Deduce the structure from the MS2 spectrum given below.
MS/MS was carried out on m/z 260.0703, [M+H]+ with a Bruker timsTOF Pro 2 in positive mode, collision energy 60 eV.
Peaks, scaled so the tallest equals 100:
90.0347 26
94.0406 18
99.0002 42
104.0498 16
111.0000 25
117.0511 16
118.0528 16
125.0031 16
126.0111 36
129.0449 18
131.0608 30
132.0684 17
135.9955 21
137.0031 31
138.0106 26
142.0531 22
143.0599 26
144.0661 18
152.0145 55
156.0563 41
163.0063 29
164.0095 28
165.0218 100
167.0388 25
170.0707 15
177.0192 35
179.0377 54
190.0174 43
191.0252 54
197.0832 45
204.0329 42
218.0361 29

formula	C12H10ClN5
smiles	Cn1c(-c2nccnc2N)nc2ccc(Cl)cc21
